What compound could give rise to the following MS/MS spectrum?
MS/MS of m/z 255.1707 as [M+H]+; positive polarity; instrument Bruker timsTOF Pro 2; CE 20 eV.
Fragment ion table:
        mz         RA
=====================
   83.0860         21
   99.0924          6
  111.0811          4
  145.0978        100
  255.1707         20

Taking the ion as [M+H]+, the neutral mass is 255.1707 - 1.0073 = 254.1634 Da.
Mass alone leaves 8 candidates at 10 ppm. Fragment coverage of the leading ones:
C13H22N2O3 +1.5 ppm, 100%
C7H23N6O2P +5.6 ppm, 97%
C11H19FN6 -8.3 ppm, 23%
Taking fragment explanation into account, C13H22N2O3 ranks highest (+1.5 ppm; RDBE 4).
MS2 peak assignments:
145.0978 C6H13N2O2+, loss of C7H10O
111.0811 C7H11O+, loss of C6H12N2O2
99.0924 C5H11N2+, loss of C8H12O3
83.0860 C6H11+, loss of C7H12N2O3
Match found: C13H22N2O3 / O=C(O)CN1CCN(C(=O)C2CCCCC2)CC1
Caveat: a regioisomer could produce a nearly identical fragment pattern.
